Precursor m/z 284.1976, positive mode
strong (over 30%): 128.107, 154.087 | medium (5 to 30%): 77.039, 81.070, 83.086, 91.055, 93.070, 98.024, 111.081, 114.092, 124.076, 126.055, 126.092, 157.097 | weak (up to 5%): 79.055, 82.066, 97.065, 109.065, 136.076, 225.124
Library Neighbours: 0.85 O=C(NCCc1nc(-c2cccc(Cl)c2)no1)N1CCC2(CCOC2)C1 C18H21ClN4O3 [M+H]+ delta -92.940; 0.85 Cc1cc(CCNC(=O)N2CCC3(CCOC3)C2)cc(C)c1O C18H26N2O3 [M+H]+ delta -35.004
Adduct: [M+H]+
Candidate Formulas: C11H26FN3O4 (-1.5 ppm), C14H25N3O3 (+2.6 ppm), C12H27F2N3S (+3.3 ppm), C12H22FN7 (-6.2 ppm); 8 CHNOPSFCl formulas within 10 ppm
Formula: C14H25N3O3
Fragments: 157.097 C7H13N2O2+; 154.087 C8H12NO2+; 128.107 C7H14NO+; 126.055 C6H8NO2+; 114.092 C6H12NO+; 111.081 C7H11O+; 93.070 C7H9+; 81.070 C6H9+
Smiles: CCCNC(=O)CCNC(=O)N1CCC2(CCOC2)C1
Instrument: Bruker timsTOF Pro 2
Collision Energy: 40 eV
Ccs: 174.8
